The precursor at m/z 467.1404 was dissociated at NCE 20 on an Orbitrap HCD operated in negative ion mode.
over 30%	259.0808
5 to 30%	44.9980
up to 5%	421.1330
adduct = [M+HCOO]-
neutral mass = 422.1424
formula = C17H26O12
fragments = 44.9980 CHO2-
class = Lipids and lipid-like molecules > Prenol lipids > Terpene glycosides
np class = Terpenoids > Monoterpenoids
smiles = COC(=O)C1=COC(OC2OC(CO)C(O)C(O)C2O)C2C(CO)C(O)C(O)C12
reported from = Nyctanthes arbor-tristis, Morinda coreia
